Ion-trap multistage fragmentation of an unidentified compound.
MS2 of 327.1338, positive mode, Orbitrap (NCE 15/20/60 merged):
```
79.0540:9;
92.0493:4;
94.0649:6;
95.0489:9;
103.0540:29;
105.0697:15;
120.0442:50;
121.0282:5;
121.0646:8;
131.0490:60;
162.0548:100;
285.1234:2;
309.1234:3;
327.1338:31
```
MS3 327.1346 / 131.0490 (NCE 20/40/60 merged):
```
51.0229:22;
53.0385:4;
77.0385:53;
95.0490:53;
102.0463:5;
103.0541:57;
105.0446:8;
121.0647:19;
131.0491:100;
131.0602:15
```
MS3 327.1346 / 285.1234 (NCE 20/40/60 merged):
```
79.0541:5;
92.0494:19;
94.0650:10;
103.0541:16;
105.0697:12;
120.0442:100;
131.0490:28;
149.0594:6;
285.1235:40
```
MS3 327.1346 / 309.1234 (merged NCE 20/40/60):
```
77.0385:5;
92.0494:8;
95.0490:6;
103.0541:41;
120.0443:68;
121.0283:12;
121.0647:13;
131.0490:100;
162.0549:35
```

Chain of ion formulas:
C18H19N2O4+, minus C9H12N2O3 gives C9H7O+
C18H19N2O4+, minus C2H2O gives C16H17N2O3+
C18H19N2O4+, minus H2O gives C18H17N2O3+
ADDUCT: [M+H]+
FORMULA: C18H18N2O4
SMILES: CC(=O)Nc1ccc(C(=O)NCCc2ccc(C(=O)O)cc2)cc1
